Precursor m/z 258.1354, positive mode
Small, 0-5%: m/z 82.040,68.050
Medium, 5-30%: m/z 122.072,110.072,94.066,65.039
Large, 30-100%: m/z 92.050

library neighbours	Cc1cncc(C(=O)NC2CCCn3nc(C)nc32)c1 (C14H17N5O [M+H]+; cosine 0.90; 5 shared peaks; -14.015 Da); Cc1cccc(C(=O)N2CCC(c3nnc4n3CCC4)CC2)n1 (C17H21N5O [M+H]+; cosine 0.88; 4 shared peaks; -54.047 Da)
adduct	[M+H]+
candidate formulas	C13H15N5O (+1.8 ppm), C7H17F2N5O3 (-7.1 ppm), C9H21ClFN3O2 (-9.8 ppm); 12 CHNOPSFCl formulas within 10 ppm
formula	C13H15N5O
precursor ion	C13H16N5O+
fragments	122.072 C6H8N3+, 110.072 C5H8N3+, 94.066 C6H8N+, 92.050 C6H6N+
smiles	Cc1cccc(C(=O)NCc2nnc3n2CCC3)n1
instrument	Bruker timsTOF Pro 2
collision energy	60 eV
ccs	161.9
